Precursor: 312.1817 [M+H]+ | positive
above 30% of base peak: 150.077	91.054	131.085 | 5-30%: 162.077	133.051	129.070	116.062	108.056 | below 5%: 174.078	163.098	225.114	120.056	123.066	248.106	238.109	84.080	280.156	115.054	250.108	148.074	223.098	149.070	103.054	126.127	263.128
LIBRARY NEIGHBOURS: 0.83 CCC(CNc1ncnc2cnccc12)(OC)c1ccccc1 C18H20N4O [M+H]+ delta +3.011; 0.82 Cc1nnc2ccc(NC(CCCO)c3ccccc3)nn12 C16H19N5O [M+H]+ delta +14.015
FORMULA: C17H21N5O
FRAGMENTS: 174.078 C8H8N5+; 162.077 C7H8N5+; 150.077 C6H8N5+; 133.051 C6H5N4+; 131.085 C10H11+; 129.070 C10H9+; 116.062 C9H8+; 91.054 C7H7+
GROUPS: methoxy, benzene ring, imidazole, pyrimidine
SMILES: c1ccccc1C(CC)(CNc1ncnc2c1ncn2C)OC
INSTRUMENT: Orbitrap ID-X
COLLISION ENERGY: NCE 60
